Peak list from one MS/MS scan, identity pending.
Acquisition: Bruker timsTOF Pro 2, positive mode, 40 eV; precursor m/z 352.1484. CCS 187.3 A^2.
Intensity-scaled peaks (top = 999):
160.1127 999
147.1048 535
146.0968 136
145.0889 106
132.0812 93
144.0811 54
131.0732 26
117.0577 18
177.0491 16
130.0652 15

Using [M+H]+, the arithmetic 352.1484 - 1.0073 gives 351.1411 Da for M.
Elemental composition C20H21N3OS (+1.7 ppm, RDBE 12), picked from 63 formulas within 10 ppm.
Fragment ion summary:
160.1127 C11H14N+, loss of C9H8N2OS
147.1048 C10H13N+, loss of C10H9N2OS
146.0968 C10H12N+, loss of C10H10N2OS
145.0889 C10H11N+, loss of C10H11N2OS
144.0811 C10H10N+, loss of C10H12N2OS
132.0812 C9H10N+, loss of C11H12N2OS
Note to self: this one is Cc1ccc2c(c1)CCCN2CC(=O)Nc1sc2c(c1C#N)CCC2, C20H21N3OS.
